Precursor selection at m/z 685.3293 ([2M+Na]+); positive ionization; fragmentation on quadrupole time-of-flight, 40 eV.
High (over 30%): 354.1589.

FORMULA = C18H22FN3O2
FRAGMENTS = 354.1589 C18H22FN3NaO2+
